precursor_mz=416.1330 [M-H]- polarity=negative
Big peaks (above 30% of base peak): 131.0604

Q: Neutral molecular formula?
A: C23H17F2N5O
Q: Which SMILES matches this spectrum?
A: Cc1ccc(-c2cc(C(F)F)n3ncc(C(=O)n4c(C)nc5ccccc54)c3n2)cc1
Q: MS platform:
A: Orbitrap ID-X
Q: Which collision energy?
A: NCE 60
